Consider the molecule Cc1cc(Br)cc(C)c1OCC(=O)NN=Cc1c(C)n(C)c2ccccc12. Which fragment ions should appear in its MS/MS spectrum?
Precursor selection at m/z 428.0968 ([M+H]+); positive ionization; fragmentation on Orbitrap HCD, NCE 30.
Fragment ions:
major (> 30 %): [198.0915]
moderate (5–30 %): [145.0886 / 170.0840 / 171.0917 / 171.1051 / 187.1100 / 200.1187 / 229.1211]
